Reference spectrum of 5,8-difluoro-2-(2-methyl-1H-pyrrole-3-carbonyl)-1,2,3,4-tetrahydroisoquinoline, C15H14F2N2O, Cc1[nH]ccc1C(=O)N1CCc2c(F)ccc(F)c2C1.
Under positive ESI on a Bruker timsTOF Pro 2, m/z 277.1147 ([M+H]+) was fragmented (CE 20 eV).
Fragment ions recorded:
STRONG, above 30% of base peak:
108.0450,196.0577,277.1155
MEDIUM, 5-30%:
153.0517
WEAK, below 5%:
178.0469
